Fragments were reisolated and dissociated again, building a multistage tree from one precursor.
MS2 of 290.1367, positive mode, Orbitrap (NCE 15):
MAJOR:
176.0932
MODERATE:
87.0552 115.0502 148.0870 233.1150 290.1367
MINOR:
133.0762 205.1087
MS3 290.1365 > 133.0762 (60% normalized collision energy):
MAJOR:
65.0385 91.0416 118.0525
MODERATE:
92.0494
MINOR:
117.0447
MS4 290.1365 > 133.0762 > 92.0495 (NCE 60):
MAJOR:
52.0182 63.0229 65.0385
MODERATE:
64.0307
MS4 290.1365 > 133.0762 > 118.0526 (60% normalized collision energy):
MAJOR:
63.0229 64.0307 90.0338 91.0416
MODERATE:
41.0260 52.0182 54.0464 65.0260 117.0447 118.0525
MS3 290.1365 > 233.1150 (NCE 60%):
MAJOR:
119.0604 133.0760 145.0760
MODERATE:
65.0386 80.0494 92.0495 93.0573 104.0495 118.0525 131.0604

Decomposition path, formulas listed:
C12H16N7O2+ -(C4H7N5O2)-> C8H9N2+ -(C2H3N)-> C6H6N+
C12H16N7O2+ -(C4H7N5O2)-> C8H9N2+ -(CH3)-> C7H6N2+
C12H16N7O2+ -(C2H3NO)-> C10H13N6O+
- Name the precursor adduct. [M+H]+
- Molecular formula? C12H15N7O2
- Putative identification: 2-amino-N-({[3-(1-methyl-1H-1,2,3,4-tetrazol-5-yl)phenyl]carbamoyl}methyl)acetamide
- Resolved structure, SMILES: Cn1nnnc1-c1cccc(NC(=O)CNC(=O)CN)c1
